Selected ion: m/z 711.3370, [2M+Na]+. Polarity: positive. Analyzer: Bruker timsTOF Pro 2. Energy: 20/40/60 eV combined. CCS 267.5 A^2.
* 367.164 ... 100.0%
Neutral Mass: 344.1736
Formula: C19H24N2O4
Precursor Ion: C38H48N4NaO8+
